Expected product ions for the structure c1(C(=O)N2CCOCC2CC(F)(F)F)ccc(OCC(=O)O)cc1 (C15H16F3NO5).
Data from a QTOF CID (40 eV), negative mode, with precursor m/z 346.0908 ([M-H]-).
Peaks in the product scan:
93.035 24
118.030 5
132.046 16
162.056 54
288.086 100
